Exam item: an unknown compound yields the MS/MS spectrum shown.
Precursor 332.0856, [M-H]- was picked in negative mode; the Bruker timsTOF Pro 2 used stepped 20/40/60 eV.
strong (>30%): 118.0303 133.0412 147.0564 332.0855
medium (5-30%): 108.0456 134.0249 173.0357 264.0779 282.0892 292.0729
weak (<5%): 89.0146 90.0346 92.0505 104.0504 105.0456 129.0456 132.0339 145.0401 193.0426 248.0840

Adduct [M-H]- -> M = 332.0856 + 1.0073 = 333.0929 Da
Formula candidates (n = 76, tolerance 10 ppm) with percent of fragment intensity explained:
C9H13F2N9OS -0.9 ppm, 100%
C16H13F2N3O3 +1.1 ppm, 98%
C13H14F3N3O4 -2.3 ppm, 98%
C14H18F2NO4P -3.8 ppm, 99%
C10H14F2N7O2P +4.2 ppm, 100%
Fragments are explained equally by C16H13F2N3O3 and C9H13F2N9OS; identified formula C16H13F2N3O3 (+1.1 ppm, RDBE 11).
Candidate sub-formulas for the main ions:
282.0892 C15H12N3O3-, loss of CF2
173.0357 C9H5N2O2-, loss of C7H7F2NO
147.0564 C8H7N2O-, loss of C8H5F2NO2
133.0412 C7H5N2O-, loss of C9H7F2NO2
118.0303 C7H4NO-, loss of C9H8F2N2O2
Parts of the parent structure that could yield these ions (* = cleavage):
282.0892 *Oc1ccccc1NC(=O)Cn1ccc(C)c(C#N)c1=O
173.0357 *C(=O)Cn1ccc(C)c(C#N)c1=O
147.0564 *Cn1ccc(C)c(C#N)c1=O
133.0412 *n1ccc(C)c(C#N)c1=O
We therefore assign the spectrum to c1cn(CC(=O)Nc2ccccc2OC(F)F)c(=O)c(C#N)c1C, a compound of formula C16H13F2N3O3.
